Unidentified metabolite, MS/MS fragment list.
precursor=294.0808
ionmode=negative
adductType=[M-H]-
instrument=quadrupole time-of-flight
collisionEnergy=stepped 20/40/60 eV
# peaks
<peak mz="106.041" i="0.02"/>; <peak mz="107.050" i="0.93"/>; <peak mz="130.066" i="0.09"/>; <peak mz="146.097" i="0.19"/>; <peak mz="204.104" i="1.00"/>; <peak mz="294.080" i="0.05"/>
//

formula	C14H17NO4S
smiles	Cc1ccccc1OCC(=O)NC1(C(=O)O)CCSC1
